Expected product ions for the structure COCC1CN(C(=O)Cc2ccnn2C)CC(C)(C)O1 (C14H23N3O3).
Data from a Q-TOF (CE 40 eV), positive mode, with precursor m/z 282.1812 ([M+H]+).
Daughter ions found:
```text
71.050 (I=21)
82.066 (I=34)
84.082 (I=293)
86.097 (I=49)
95.061 (I=1000)
108.081 (I=39)
110.097 (I=116)
123.056 (I=873)
128.108 (I=106)
135.056 (I=32)
141.067 (I=48)
149.109 (I=130)
160.134 (I=155)
177.103 (I=25)
206.129 (I=29)
250.156 (I=45)
```
Collision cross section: 173.1
